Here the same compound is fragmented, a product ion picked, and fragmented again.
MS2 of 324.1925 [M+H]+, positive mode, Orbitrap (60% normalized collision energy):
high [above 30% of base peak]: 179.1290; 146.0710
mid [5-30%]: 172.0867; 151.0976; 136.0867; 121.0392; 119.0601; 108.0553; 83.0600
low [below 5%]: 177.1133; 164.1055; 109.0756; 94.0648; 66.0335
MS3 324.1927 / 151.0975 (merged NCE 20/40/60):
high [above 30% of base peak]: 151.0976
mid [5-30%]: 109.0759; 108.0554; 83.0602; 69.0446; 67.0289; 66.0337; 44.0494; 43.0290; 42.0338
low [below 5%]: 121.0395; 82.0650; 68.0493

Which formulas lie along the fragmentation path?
C17H22N7+, minus C10H11N3 gives C7H11N4+
formula	C17H21N7
smiles	CCNc1cc(C)nc(N2CCN(c3cc(C#N)ccn3)CC2)n1
name	2-{4-[4-(ethylamino)-6-methylpyrimidin-2-yl]piperazin-1-yl}pyridine-4-carbonitrile
